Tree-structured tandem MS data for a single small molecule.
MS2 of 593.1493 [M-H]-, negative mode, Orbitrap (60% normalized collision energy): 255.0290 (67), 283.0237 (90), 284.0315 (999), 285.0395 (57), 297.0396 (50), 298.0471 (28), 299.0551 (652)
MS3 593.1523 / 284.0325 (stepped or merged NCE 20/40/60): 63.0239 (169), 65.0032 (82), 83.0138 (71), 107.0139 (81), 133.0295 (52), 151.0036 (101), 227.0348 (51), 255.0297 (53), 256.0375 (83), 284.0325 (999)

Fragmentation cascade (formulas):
C27H29O15-, minus C12H21O9 gives C15H8O6-
1. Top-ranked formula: C27H30O15
2. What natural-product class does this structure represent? Shikimates and Phenylpropanoids > Flavonoids > Flavones
3. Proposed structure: COc1cc(-c2cc(=O)c3c(O)cc(OC4OC(CO)C(O)C(O)C4OC4OCC(O)(CO)C4O)cc3o2)ccc1O
4. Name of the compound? 3'-Methoxyapiin
